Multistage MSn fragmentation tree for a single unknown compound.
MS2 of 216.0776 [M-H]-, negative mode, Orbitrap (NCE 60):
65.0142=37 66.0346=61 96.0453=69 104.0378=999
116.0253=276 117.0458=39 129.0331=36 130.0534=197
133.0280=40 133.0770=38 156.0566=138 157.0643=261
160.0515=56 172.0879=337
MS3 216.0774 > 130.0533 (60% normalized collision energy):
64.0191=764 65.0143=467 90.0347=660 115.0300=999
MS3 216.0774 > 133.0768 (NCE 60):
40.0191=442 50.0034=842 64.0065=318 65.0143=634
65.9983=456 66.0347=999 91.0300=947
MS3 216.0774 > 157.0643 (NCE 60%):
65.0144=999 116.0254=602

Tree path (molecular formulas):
C11H10N3O2- -(C3H4NO2)-> C8H6N2-
C11H10N3O2- -(C2H3O2)-> C9H7N3-
Formula: C11H11N3O2
Smiles: c1c(C2CC2)nc2c(cnn2C)c1C(=O)O
